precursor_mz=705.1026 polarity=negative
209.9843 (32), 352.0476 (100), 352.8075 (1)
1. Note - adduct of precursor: [2M-H]-
2. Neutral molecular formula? C13H14F3NO5S
3. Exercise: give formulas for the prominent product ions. 209.9843 C6H3F3NO2S-
4. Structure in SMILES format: O=C(O)C1(CNS(=O)(=O)c2cc(F)c(F)c(F)c2)CCOCC1
5. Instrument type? Bruker timsTOF Pro 2
6. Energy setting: 40 eV
7. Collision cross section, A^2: 231.4
